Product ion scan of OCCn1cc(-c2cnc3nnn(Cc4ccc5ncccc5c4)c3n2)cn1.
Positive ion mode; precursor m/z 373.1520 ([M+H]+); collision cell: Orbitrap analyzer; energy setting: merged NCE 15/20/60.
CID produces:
strong (>30%): 142.0651 [C10H8N+]
medium (5-30%): 143.0729 [C10H9N+]
weak (<5%): 115.0542 345.1470 141.0575 [C10H7N+]
